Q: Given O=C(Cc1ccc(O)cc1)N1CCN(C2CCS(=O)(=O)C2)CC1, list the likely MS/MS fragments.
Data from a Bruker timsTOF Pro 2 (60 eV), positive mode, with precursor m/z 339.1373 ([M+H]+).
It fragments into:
77.039 21 C6H5+
79.054 3 C6H7+
83.061 2 C4H7N2+
84.068 3 C4H8N2+
85.076 3 C4H9N2+
87.091 10 C4H11N2+
107.050 100 C7H7O+
125.108 6 C7H13N2+
205.099 3 C11H13N2O2+
Collision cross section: 178.0
